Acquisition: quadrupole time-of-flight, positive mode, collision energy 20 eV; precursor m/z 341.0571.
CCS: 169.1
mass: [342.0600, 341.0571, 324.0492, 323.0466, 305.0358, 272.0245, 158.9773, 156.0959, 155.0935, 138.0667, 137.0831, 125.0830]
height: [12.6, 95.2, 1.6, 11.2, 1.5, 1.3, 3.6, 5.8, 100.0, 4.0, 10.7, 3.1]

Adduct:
[M+H]+
What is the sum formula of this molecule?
C14H14Cl2N4O2
Output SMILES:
O=C(Cc1cc(Cl)ccc1Cl)NC1CCOC1c1ncn[nH]1
Proposed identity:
2-(2,5-dichlorophenyl)-N-[(2R,3S)-2-(1H-1,2,4-triazol-5-yl)oxolan-3-yl]acetamide
